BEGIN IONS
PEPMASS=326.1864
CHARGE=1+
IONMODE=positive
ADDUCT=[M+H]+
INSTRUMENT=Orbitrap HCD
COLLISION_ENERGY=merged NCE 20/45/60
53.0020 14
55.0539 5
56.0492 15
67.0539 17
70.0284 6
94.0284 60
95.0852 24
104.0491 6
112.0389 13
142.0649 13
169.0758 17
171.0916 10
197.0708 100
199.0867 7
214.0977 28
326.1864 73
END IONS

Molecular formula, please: C19H23N3O2
Substructures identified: amide; alcohol; benzene ring; pyrimidine
Please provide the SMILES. Cc1nc(-c2ccccc2)ncc1C(=O)NC1CCC(CO)CC1
